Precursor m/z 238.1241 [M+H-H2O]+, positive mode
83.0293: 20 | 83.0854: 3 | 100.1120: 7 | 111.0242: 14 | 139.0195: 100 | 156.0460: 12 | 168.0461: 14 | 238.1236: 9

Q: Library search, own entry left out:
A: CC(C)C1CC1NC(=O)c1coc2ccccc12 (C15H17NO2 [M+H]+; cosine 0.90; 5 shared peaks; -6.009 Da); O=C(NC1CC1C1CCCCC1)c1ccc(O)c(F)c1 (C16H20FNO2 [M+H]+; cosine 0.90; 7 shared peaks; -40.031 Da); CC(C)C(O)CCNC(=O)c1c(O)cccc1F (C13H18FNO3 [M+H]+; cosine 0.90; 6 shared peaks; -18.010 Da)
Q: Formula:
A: C13H18FNO3
Q: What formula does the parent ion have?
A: C13H17FNO2+
Q: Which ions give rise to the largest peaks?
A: 168.0461 C8H7FNO2+, 156.0460 C7H7FNO2+, 139.0195 C7H4FO2+, 111.0242 C6H4FO+, 83.0293 C5H4F+
Q: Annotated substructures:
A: amide; phenol; alcohol; benzene ring; aryl fluoride
Q: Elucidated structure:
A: CC(C)C(C)(O)CNC(=O)c1cc(F)ccc1O
Q: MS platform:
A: Bruker timsTOF Pro 2
Q: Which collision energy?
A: stepped 20/40/60 eV
Q: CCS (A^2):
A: 151.3
